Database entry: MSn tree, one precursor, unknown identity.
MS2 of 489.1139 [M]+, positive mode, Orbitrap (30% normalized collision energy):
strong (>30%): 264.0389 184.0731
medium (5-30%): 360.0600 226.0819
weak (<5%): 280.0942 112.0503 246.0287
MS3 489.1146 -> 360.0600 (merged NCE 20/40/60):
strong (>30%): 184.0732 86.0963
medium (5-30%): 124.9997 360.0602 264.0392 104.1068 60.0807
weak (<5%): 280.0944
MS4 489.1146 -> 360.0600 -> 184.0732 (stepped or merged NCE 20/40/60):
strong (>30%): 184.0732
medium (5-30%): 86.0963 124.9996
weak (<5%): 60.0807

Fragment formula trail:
C14H27N4O11P2+ -(C4H7N3O2)-> C10H20NO9P2+ -(C5H5O5P)-> C5H15NO4P+
So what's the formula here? C14H27N4O11P2+
Candidate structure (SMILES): C[N+](C)(C)CCOP(=O)(O)OP(=O)(O)OCC1OC(n2ccc(N)nc2=O)C(O)C1O
Substance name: CDP-choline
Has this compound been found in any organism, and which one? Homo sapiens, Caenorhabditis elegans
